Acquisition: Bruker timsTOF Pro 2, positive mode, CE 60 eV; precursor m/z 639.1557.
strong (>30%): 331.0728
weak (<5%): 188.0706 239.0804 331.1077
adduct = [2M+Na]+
formula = C14H16N2O4S
smiles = COc1ccc(-c2cnc(CN3CCCS3(=O)=O)o2)cc1
